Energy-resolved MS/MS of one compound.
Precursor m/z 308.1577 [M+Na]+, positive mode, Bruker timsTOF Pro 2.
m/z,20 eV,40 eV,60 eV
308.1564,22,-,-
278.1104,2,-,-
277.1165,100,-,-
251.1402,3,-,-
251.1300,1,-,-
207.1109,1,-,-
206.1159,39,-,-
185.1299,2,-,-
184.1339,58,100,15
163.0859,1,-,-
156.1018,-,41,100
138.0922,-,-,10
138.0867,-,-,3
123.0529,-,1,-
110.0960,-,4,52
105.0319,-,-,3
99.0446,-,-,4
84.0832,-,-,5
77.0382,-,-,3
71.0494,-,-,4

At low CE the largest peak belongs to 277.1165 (C12H18N2NaO4+); by high CE, 156.1018 (C8H14NO2+) is largest.
formula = C13H23N3O4
smiles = CCOC(=O)C1CCCN(C(C)C(=O)NC(=O)NC)C1
